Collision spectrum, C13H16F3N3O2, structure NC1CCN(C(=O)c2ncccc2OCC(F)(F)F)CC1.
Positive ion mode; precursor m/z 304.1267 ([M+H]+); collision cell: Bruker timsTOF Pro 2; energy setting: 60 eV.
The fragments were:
176.0327 100
156.0266 90
96.0251 63
84.0251 60
128.0315 21
76.0190 16
78.0348 13
112.0201 12
